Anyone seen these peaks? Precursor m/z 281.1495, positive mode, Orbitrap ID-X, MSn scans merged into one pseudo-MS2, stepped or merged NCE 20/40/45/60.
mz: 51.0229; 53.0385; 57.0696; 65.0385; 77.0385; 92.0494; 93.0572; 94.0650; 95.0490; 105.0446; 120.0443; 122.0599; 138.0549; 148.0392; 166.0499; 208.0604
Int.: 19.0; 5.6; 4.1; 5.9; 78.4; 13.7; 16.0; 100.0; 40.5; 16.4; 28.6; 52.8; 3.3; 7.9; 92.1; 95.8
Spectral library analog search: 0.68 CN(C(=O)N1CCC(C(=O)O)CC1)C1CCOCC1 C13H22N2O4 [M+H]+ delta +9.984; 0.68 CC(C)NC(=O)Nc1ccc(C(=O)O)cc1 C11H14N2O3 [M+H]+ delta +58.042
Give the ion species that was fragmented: [M+H]+
Possible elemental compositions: C14H20N2O4 (-0.3 ppm), C12H22F2N2OS (+0.5 ppm), C14H26ClFS (-2.0 ppm), C7H17F5N6 (-4.5 ppm), C15H21FN2S (+4.6 ppm); 8 CHNOPSFCl formulas within 5 ppm
Formula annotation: C14H20N2O4
Precursor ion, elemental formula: C14H21N2O4+
Which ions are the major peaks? 208.0604 C10H10NO4+, 148.0392 C8H6NO2+, 122.0599 C7H8NO+, 120.0443 C7H6NO+, 94.0650 C6H8N+, 93.0572 C6H7N+, 92.0494 C6H6N+, 77.0385 C6H5+
Give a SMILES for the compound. CC(C)(C)OC(=O)Nc1ccc(C(N)CC(=O)O)cc1
